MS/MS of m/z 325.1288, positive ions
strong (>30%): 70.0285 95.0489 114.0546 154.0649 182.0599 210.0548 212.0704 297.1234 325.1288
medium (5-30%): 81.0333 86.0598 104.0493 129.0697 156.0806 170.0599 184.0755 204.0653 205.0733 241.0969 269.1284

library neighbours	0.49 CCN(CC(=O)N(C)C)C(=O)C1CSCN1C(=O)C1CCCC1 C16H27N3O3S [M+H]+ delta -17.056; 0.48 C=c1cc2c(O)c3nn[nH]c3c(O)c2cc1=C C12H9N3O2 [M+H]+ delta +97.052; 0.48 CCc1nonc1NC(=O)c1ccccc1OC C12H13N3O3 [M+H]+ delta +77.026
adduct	[M+H]+
neutral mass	324.1222
candidate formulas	C12H17ClN8O (+0.4 ppm), C11H17N8O2P (+1.0 ppm), C12H16F4N4O2 (+1.8 ppm), C17H16N4O3 (-2.2 ppm), C10H13FN10O2 (+2.5 ppm); 26 CHNOPSFCl formulas within 5 ppm
formula	C17H16N4O3
precursor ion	C17H17N4O3+
rdbe	12
smiles	O=C(c1nnn(-c2ccccc2)c1-c1ccco1)N1CCOCC1
instrument	Orbitrap ID-X
collision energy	NCE 15/20/60 merged
